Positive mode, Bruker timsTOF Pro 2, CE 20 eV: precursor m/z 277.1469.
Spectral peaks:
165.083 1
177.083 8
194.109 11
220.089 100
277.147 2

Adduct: [M+H]+
Neutral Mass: 276.1386
Precursor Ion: C14H18FN4O+
Fragments: 220.089 C11H11FN3O+, 194.109 C10H13FN3+, 177.083 C10H10FN2+
Formula: C14H17FN4O
Rdbe: 8
Groups: urea; benzene ring; imidazole; aryl fluoride
Smiles: Cn1c(CCNC(=O)NC2CC2)nc2c(F)cccc21
